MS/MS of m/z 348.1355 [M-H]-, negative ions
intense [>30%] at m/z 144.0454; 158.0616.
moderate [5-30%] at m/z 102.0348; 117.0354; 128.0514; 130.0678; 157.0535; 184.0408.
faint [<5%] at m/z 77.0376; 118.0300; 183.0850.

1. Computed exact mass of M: 349.1426
2. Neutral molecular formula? C20H19N3O3
3. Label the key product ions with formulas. 184.0408 C11H6NO2-, 158.0616 C10H8NO-, 157.0535 C10H7NO-, 144.0454 C9H6NO-, 128.0514 C9H6N-
4. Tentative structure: c1(C(=O)N(C)C)cccc(NC(=O)Cn2ccc(=O)c3ccccc32)c1
5. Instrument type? Bruker timsTOF Pro 2
6. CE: 40 eV
7. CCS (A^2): 199.6
